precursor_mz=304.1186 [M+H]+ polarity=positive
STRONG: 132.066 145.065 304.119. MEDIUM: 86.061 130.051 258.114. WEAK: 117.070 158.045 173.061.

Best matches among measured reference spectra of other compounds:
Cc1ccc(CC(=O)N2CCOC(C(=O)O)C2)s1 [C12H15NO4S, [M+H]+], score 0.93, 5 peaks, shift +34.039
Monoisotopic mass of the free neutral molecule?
303.1107
Formulas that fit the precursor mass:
C12H13F4N5 (+2.0 ppm), C16H17NO5 (+2.1 ppm), C17H18FNOS (+6.6 ppm), C13H21NO5S (-9.0 ppm), C11H15F2N5O3 (-9.8 ppm); 37 CHNOPSFCl formulas within 10 ppm
What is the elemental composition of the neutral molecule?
C16H17NO5
Major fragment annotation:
258.114 C15H16NO3+; 145.065 C10H9O+; 132.066 C5H10NO3+; 130.051 C5H8NO3+; 86.061 C4H8NO+
Functional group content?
carboxylic acid, amide, benzene ring, morpholine, furan
What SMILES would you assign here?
CC(C(=O)N1CCOC(C(=O)O)C1)c1cc2ccccc2o1
Instrument:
Bruker timsTOF Pro 2
Energy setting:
20 eV
Collision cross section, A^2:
168.7
